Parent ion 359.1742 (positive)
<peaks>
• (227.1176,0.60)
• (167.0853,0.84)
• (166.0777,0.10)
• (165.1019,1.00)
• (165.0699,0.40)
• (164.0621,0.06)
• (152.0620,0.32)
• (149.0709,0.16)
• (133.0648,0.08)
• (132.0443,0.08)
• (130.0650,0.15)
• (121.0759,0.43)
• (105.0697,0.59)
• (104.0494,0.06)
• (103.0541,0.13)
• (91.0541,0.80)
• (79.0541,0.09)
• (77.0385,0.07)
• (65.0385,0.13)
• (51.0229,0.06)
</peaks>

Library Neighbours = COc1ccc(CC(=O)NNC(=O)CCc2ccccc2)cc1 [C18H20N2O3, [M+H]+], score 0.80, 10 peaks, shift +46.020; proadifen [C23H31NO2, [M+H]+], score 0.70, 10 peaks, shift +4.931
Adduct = [M+H]+
Formula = C23H22N2O2
Fragments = 227.1176 C14H15N2O+; 167.0853 C13H11+; 165.1019 C9H13N2O+; 165.0699 C13H9+; 149.0709 C8H9N2O+; 121.0759 C7H9N2+; 105.0697 C8H9+; 91.0541 C7H7+
Class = Benzene and substituted derivatives / Diphenylmethanes
Smiles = c1cccc(C(C(=O)NNC(=O)CCc2ccccc2)c2ccccc2)c1
Name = N'-(2,2-diphenylacetyl)-3-phenylpropanehydrazide
Instrument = Orbitrap ID-X, MSn scans merged into one pseudo-MS2
Collision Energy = stepped or merged NCE 15/20/40/60
